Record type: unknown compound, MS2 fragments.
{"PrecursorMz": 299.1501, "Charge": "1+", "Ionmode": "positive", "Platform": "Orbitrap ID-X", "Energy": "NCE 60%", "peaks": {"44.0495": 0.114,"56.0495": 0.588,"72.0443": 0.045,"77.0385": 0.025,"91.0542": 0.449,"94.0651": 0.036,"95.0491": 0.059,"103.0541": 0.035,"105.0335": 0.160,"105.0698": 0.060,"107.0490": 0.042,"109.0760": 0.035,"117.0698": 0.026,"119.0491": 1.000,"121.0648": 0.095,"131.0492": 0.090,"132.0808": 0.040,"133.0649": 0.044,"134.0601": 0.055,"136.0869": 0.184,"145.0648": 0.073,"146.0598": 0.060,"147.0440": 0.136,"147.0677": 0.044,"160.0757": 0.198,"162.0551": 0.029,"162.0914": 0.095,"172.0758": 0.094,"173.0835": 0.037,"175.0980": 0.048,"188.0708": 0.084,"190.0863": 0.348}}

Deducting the [M+H]+ adduct from the precursor gives 299.1501 - 1.0073 = 298.1428 Da.
The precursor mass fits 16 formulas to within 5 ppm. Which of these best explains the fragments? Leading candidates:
C16H18N4O2 -0.5 ppm, 100%
C13H19FN4O3 -4.3 ppm, 96%
C9H15FN10O +4.7 ppm, 87%
Preferred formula C16H18N4O2 -- -0.5 ppm, RDBE 10, strongest fragment support.
Reading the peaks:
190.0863 C11H12NO2+, loss of C5H7N3
160.0757 C10H10NO+, loss of C6H9N3O
119.0491 C8H7O+, loss of C8H12N4O
91.0542 C7H7+, loss of C9H12N4O2; benzyl/tropylium
56.0495 C3H6N+, loss of C13H13N3O2
Cleavage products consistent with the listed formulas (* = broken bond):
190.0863 *CCN1Cc2ccccc2OCC1=O
119.0491 *COc1ccccc1C*
91.0542 *Cc1ccccc1*
We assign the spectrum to 4-{2-[(5-methylpyrimidin-2-yl)amino]ethyl}-2,3,4,5-tetrahydro-1,4-benzoxazepin-3-one, formula C16H18N4O2, SMILES Cc1cnc(NCCN2Cc3ccccc3OCC2=O)nc1.
